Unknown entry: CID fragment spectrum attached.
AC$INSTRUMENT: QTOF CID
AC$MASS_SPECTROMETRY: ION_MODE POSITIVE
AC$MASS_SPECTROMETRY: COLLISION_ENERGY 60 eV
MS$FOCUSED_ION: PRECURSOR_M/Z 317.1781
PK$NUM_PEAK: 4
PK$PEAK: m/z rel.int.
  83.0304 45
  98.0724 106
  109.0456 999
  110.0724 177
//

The [M+H]+ assignment implies a neutral mass of 317.1781 - 1.0073 = 316.1708 Da.
Tolerance 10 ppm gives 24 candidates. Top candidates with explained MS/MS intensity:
C14H22F2N4O2 -0.8 ppm, 100%
C15H26FN2O2P -2.4 ppm, 100%
C17H21FN4O +2.8 ppm, 100%
C16H25FO5 +7.0 ppm, 100%
C10H18F2N10 +7.7 ppm, 100%
On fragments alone C17H21FN4O and C16H25FO5 are a draw. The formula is C17H21FN4O (+2.8 ppm, RDBE 9).
Key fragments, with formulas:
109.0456 C7H6F+, loss of C10H16N4O; fluorobenzyl
98.0724 C4H8N3+, loss of C13H14FNO
Bond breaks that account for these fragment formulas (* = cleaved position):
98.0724 *Cc1nncn1C
Assigned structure Cn1cnnc1CCNC(=O)C1(c2ccc(F)cc2)CCCC1; molecular formula C17H21FN4O.
